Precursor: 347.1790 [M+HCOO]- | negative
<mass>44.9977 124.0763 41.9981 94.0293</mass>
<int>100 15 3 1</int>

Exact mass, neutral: 302.1806. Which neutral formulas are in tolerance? C15H24F2N2O2 (+0.7 ppm), C20H27Cl (+2.2 ppm), C18H26N2S (-2.9 ppm), C12H25F3N2O3 (-3.1 ppm), C10H25ClF2N6 (+3.5 ppm); 10 CHNOPSFCl formulas within 5 ppm. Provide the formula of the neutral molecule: C15H24F2N2O2. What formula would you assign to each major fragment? 124.0763 C7H10NO-. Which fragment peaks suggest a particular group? 41.9981 = cyanate. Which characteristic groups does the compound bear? amide. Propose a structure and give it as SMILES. CC(C)NC(=O)C1CCCC(NC(=O)C2C(C)C2(F)F)C1. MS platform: Orbitrap ID-X. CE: 60% (normalized).
